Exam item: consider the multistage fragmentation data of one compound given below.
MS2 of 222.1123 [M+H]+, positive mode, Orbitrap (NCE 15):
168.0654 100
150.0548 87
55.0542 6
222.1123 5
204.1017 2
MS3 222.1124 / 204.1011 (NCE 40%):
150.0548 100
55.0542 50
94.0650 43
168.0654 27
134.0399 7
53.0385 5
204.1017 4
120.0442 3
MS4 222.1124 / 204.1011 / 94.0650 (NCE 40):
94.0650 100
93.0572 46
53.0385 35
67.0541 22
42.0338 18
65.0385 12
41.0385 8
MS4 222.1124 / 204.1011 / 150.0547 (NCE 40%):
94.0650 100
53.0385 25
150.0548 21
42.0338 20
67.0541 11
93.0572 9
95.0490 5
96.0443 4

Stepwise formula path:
C12H16NO3+, minus H2O gives C12H14NO2+, minus C6H6O2 gives C6H8N+
C12H16NO3+, minus H2O gives C12H14NO2+, minus C4H6 gives C8H8NO2+
Q: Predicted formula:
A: C12H15NO3
Q: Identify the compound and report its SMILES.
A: Cc1cc(C)nc(OC2CCC2)c1C(=O)O
Q: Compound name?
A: 2-cyclobutoxy-4,6-dimethylpyridine-3-carboxylic acid
